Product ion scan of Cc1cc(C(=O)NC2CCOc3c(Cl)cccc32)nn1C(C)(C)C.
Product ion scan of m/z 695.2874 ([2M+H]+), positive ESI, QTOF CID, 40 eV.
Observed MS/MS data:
109.040   9 C5H5N2O+
126.067   69 C5H8N3O+
167.026   33 C9H8ClO+
182.129   100 C9H16N3O+
292.085   6 C14H15ClN3O2+
348.148   24 C18H23ClN3O2+
Collision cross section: 266.7
